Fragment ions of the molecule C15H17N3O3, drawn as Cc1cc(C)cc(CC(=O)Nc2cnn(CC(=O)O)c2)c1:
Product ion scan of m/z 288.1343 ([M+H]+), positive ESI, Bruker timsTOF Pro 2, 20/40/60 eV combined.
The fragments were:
MZ | Height | assignment
69.045 | 3 | C3H5N2+
77.039 | 4 | C6H5+
91.055 | 18 | C7H7+
96.056 | 14 | C4H6N3+
103.055 | 4 | C8H7+
104.062 | 5 | C8H8+
115.054 | 2 | C9H7+
117.070 | 6 | C9H9+
119.086 | 100 | C9H11+
142.061 | 31 | C5H8N3O2+
213.103 | 3 | C13H13N2O+
214.118 | 2 | 
242.129 | 36 | C14H16N3O+
288.134 | 48 | C15H18N3O3+
